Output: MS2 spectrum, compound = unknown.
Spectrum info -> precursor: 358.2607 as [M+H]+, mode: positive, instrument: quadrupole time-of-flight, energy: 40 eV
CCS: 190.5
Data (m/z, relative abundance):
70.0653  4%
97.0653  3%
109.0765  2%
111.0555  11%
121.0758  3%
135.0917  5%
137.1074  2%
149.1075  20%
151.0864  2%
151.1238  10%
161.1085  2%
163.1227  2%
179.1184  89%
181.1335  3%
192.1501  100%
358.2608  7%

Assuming [M+H]+, subtracting the adduct gives 358.2607 - 1.0073 = 357.2534 Da for the neutral.
At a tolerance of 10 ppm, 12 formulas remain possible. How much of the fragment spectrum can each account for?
C20H31N5O +1.6 ppm, 100%
C17H32FN5O2 -1.6 ppm, 100%
C18H36N3O2P -3.1 ppm, 100%
C19H35NO5 +5.3 ppm, 42%
C17H35N5OS -7.9 ppm, 99%
Candidate C20H31N5O preferred (+1.6 ppm, RDBE 8); candidates such as C17H32FN5O2 achieve the same coverage only with more heteroatom kinds.
Major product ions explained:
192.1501 C11H18N3+, loss of C9H14N2O
179.1184 C10H15N2O+, loss of C10H17N3
151.1238 C9H15N2+, loss of C11H17N3O
149.1075 C9H13N2+, loss of C11H19N3O
135.0917 C8H11N2+, loss of C12H21N3O
111.0555 C5H7N2O+, loss of C15H25N3
70.0653 C4H8N+, loss of C16H24N4O
Structure: CCn1nccc1C1CCN(CC2CCCOC2c2nccn2C)CC1 (C20H31N5O).
